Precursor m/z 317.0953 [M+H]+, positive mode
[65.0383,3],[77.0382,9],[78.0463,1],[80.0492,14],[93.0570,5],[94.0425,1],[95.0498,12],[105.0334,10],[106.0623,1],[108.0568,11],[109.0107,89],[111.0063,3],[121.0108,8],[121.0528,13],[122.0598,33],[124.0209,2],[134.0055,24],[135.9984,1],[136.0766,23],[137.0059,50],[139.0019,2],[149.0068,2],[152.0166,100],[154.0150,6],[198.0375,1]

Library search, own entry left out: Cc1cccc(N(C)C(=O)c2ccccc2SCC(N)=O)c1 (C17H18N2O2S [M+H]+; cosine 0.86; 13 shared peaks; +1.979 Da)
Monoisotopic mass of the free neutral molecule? 316.0882
Give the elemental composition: C16H16N2O3S
Which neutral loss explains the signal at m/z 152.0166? C9H11NO2
Peaks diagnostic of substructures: 105.0334 = benzoyl, 77.0382 = phenyl
Groups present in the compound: amide, methoxy, thioether, benzene ring
Annotation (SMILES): COc1ccc(NC(=O)c2ccccc2SCC(N)=O)cc1
Instrument: Bruker timsTOF Pro 2
Which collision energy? 60 eV
CCS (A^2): 174.5
